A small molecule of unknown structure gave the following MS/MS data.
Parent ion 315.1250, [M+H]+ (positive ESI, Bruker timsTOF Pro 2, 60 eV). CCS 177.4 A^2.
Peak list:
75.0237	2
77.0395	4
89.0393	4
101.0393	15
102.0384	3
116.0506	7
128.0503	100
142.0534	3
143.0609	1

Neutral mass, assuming [M+H]+: 315.1250 - 1.0073 = 314.1177 Da.
Accurate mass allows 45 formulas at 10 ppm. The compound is C19H14N4O (+3.1 ppm, 15 rings plus double bonds).
Going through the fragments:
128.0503 C9H6N+, loss of C10H9N3O
77.0395 C6H5+, loss of C13H10N4O; phenyl
Candidate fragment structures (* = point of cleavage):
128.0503 *c1ccc2ccccc2n1
77.0395 *c1cccc(*)c1
Taken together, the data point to O=C(Nc1cccc(-c2ccn[nH]2)c1)c1ccc2ccccc2n1 (C19H14N4O).
